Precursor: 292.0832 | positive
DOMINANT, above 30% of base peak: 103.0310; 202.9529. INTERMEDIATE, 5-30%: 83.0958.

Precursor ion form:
[M+H]+
Candidate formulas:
C15H9N5O2 (+1.0 ppm), C10H12F3N5S (-2.2 ppm), C11H15ClFN3O3 (-9.2 ppm); 42 CHNOPSFCl formulas within 10 ppm
Anyone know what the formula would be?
C15H9N5O2
Functional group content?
amide, nitrile, benzene ring, pyridine
Structural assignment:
N#Cc1ccc(-c2nc(-c3ccc(C(N)=O)cc3)no2)nc1
Which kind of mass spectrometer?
Bruker timsTOF Pro 2
Which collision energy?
60 eV
Collision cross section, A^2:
244.6
